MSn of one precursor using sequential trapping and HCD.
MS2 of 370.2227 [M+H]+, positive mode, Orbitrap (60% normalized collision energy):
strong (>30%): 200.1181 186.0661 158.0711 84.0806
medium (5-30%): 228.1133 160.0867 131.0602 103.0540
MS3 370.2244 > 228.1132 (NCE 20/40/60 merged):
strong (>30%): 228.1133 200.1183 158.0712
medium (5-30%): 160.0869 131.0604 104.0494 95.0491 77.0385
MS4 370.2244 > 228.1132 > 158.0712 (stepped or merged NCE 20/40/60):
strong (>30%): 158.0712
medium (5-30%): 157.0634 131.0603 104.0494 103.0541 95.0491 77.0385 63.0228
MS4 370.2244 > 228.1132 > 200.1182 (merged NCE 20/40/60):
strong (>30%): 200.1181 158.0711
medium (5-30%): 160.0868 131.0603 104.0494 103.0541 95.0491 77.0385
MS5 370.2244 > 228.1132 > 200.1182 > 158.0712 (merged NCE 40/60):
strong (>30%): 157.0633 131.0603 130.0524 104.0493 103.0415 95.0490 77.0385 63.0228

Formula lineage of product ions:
C20H28N5O2+ -(C7H14N2O)-> C13H14N3O+ -(C4H6O)-> C9H8N3+
C20H28N5O2+ -(C7H14N2O)-> C13H14N3O+ -(CO)-> C12H14N3+ -(C3H6)-> C9H8N3+
FORMULA	C20H27N5O2
SMILES	CC(=O)NC1CCCN(C(=O)c2cc(C3CC3)nc3c2cnn3C(C)C)C1
